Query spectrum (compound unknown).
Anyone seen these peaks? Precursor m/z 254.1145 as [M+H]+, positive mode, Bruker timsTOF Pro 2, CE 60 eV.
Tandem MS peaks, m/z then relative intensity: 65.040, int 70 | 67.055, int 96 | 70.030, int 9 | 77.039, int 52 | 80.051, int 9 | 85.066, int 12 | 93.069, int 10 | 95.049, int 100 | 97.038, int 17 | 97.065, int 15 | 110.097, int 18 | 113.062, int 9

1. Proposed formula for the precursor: C11H16N3O4+
2. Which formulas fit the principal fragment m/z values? 110.097 C7H12N+, 97.065 C6H9O+, 95.049 C6H7O+, 85.066 C5H9O+, 77.039 C6H5+, 70.030 C3H4NO+, 67.055 C5H7+, 65.040 C5H5+
3. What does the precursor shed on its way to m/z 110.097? C4H4N2O4
4. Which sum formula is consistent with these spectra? C11H15N3O4
5. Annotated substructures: carboxylic acid, amide
6. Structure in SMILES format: CC(NC(=O)C1(C(=O)O)CC1(C)C)c1ncon1
